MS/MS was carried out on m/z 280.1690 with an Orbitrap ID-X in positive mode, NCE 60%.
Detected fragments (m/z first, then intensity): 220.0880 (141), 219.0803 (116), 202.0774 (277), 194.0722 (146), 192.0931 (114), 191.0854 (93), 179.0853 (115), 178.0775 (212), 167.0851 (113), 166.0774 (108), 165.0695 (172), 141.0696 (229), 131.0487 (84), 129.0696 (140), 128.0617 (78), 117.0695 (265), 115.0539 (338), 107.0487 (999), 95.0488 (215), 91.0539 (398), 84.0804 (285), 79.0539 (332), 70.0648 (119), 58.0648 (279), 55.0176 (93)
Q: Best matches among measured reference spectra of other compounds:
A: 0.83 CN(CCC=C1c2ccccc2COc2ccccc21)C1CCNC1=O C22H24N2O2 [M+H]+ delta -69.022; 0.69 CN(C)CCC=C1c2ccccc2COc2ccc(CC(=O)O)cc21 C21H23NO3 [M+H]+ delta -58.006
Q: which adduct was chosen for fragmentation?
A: [M+H]+
Q: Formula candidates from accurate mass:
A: C19H21NO (-2.1 ppm), C11H23ClFN5 (-3.1 ppm), C12H18FN7 (+3.4 ppm); 6 CHNOPSFCl formulas within 5 ppm
Q: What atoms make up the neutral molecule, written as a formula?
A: C19H21NO
Q: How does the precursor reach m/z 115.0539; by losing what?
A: C10H15NO
Q: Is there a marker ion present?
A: 91.0539 = benzyl/tropylium, 58.0648 = dimethyliminium
Q: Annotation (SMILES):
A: CN(C)CCC=C1c2ccccc2COc2ccccc21
Q: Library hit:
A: doxepin
